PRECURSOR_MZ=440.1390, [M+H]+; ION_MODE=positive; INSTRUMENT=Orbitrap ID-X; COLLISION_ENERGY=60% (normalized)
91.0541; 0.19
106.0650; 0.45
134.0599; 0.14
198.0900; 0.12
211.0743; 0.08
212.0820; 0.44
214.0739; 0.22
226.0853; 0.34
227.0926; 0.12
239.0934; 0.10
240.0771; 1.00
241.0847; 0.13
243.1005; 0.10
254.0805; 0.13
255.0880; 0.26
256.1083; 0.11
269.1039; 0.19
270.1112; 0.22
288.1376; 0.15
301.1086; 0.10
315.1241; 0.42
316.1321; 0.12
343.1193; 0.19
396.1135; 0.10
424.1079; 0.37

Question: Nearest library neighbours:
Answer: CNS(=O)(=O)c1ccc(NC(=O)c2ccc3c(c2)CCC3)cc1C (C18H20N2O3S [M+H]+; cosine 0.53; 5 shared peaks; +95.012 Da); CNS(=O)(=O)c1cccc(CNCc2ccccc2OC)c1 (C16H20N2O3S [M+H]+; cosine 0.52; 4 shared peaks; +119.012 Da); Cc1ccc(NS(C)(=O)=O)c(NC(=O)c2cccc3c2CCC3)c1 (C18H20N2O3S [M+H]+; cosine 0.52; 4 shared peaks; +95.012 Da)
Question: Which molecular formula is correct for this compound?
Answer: C21H21N5O4S
Question: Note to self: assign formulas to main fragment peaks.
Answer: 240.0771 C13H10N3O2+; 212.0820 C12H10N3O+; 106.0650 C7H8N+
Question: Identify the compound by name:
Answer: IRAK inhibitor 3
Question: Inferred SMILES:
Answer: COc1ccc(-c2cnc3ccc(NCc4ccc(S(N)(=O)=O)cc4)nn23)cc1OC
